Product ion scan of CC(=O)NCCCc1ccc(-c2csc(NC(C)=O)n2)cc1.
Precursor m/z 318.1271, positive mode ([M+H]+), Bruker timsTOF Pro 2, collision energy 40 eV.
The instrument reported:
Product m/z | 141.0706 | 142.0777 | 147.0266 | 158.0971 | 162.0379 | 175.0577 | 176.0410 | 189.0489 | 190.0690 | 191.0447 | 207.0954 | 217.0803 | 219.0776 | 231.0604 | 234.1068 | 236.1040 | 276.1172
Abundance | 5 | 7 | 12 | 6 | 3 | 10 | 3 | 94 | 6 | 7 | 3 | 84 | 6 | 2 | 100 | 7 | 19
assignment | - | - | - | C11H12N+ | C9H8NS+ | - | C9H8N2S+ | C10H9N2S+ | C11H12NS+ | - | - | C12H13N2S+ | - | C12H11N2OS+ | C12H16N3S+ | - | C14H18N3OS+
Ion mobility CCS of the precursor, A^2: 169.3
